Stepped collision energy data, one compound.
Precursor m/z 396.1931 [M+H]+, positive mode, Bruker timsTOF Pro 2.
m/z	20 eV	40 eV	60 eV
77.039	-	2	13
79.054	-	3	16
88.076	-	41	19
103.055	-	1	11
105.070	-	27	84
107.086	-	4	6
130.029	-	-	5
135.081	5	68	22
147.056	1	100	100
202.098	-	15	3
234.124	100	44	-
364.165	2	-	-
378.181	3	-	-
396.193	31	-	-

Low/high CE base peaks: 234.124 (C12H16N3O2+) / 147.056 (C8H7N2O+).
Give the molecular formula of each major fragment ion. 234.124 C12H16N3O2+; 202.098 C11H12N3O+; 147.056 C8H7N2O+; 135.081 C9H11O+; 105.070 C8H9+; 103.055 C8H7+; 88.076 C4H10NO+; 79.054 C6H7+
Formula: C22H25N3O4
Structure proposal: COCCN(Cc1nc2ccccc2c(=O)[nH]1)C(=O)Cc1cc(C)ccc1OC
